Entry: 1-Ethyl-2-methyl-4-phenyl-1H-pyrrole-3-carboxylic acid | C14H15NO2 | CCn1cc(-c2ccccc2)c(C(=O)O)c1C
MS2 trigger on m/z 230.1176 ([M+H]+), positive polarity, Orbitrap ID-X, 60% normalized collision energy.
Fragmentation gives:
mz 115.0542 intens 37; mz 128.0621 intens 57; mz 129.0699 intens 64; mz 143.0730 intens 25 = C10H9N+; mz 154.0651 intens 22 = C11H8N+; mz 156.0807 intens 100 = C11H10N+; mz 182.0601 intens 25 = C12H8NO+; mz 183.0680 intens 25 = C12H9NO+
